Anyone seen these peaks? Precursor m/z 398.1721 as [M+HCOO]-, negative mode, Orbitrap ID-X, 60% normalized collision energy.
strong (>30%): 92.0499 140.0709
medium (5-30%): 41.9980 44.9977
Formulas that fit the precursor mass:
C20H23N3O3 (-0.1 ppm), C15H24ClN7O (+2.3 ppm), C14H29Cl2N5O (-2.9 ppm); 23 CHNOPSFCl formulas within 5 ppm
Suggest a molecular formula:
C20H23N3O3
Precursor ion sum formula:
C21H24N3O5-
SMILES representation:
N(C(=O)NC1CCCC(OC(=O)Nc2ccccc2)C1)c1ccccc1
